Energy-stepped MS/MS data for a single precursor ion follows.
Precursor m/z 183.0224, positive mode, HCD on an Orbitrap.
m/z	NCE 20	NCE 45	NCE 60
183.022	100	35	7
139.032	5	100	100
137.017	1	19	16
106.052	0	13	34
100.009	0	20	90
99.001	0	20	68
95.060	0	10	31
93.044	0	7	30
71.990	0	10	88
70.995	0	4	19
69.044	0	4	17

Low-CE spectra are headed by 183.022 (C7H7N2O2S+); high-CE spectra are headed by 139.032 (C6H7N2S+).
Adduct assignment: [M+H]+. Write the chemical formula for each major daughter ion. 139.032 C6H7N2S+; 137.017 C6H5N2S+. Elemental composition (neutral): C7H6N2O2S. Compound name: 3-Methylimidazo[2,1-b]thiazole-2-carboxylic acid. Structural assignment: Cc1c(C(=O)O)sc2nccn12.
